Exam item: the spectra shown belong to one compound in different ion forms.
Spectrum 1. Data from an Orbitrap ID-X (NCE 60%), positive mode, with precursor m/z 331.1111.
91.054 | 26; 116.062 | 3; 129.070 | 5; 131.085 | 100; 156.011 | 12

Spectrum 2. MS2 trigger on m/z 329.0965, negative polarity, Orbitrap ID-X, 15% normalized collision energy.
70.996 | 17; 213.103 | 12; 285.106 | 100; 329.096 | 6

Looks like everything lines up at 330.1038 from 331.1111 as [M+H]+; 330.1038 from 329.0965 as [M-H]- neutral.
What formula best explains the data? C17H18N2O3S. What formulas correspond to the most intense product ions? from the [M-H]- precursor, 285.106 C16H17N2OS-. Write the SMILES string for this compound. Cc1nc(CNC(=O)C2CCCc3ccccc32)sc1C(=O)O.
